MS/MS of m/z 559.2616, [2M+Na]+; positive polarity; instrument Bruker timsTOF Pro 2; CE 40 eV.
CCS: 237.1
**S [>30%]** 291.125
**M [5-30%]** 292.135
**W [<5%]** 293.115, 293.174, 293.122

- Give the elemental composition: C12H20N4OS
- Annotate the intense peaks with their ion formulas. 291.125 C12H20N4NaOS+
